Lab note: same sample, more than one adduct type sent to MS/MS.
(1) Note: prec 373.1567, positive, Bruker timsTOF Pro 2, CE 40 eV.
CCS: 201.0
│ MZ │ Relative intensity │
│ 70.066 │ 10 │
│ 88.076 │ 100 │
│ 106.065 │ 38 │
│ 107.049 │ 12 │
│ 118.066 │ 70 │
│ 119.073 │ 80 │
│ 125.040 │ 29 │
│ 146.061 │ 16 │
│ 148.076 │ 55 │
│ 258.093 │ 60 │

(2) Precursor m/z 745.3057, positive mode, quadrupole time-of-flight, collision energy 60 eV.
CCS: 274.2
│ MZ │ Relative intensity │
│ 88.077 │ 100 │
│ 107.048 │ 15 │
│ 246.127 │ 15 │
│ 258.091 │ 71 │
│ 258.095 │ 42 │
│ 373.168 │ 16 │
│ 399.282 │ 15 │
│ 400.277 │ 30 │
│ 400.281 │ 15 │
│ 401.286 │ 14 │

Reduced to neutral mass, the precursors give 372.1494 from 373.1567 as [M+H]+; 372.1492 from 745.3057 as [2M+H]+.
FORMULA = C20H21FN2O4
FRAGMENTS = from the [2M+H]+ precursor, 107.048 C7H7O+; 88.077 C4H10NO+
SMILES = O=C(COc1ccc(F)cc1)Nc1ccc(CC(=O)N2CCOCC2)cc1
